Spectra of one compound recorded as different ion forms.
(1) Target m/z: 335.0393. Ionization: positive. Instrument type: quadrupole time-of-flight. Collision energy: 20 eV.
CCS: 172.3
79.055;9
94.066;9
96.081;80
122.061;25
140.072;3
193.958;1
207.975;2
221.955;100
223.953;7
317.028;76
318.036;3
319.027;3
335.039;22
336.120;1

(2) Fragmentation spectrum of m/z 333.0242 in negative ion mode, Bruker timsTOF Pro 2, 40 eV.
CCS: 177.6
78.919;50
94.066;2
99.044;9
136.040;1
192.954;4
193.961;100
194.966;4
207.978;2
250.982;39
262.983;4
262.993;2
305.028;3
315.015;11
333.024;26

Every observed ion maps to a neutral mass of 334.0320 from 335.0393 as [M+H]+; 334.0315 from 333.0242 as [M-H]-.
FORMULA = C15H15BrN2O2
FRAGMENTS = from the [M+H]+ precursor, 317.028 C15H14BrN2O+, 221.955 C9H5BrNO+, 122.061 C7H8NO+, 96.081 C6H10N+, 79.055 C6H7+
SMILES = O=C(c1cc2c(Br)cccc2[nH]1)N1CC(O)C2(CC2)C1
